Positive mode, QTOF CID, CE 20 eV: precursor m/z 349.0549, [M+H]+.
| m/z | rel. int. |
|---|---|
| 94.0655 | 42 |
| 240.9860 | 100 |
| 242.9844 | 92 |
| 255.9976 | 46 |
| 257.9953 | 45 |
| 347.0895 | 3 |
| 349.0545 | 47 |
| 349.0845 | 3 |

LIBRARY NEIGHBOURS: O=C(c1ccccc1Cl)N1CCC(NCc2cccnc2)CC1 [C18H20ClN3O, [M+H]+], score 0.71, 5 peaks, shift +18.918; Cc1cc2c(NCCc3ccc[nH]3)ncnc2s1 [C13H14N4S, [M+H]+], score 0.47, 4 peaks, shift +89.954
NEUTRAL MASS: 348.0473
FORMULA: C16H17BrN2O2
PRECURSOR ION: C16H18BrN2O2+
SMILES: Brc1cc(CNCc2cccnc2)cc2c1OCCCO2
